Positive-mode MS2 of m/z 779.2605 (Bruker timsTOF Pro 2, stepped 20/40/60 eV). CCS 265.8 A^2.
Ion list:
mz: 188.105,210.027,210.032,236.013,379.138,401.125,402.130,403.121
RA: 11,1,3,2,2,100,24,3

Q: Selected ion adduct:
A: [2M+Na]+
Q: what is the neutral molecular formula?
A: C17H22N4O4S
Q: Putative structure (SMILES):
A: c1ccc(C(CCCO)NC(=O)Nc2ccc(S(=O)(=O)NC)cn2)cc1
Q: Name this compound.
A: 1-(4-hydroxy-1-phenylbutyl)-3-[5-(methylsulfamoyl)pyridin-2-yl]urea
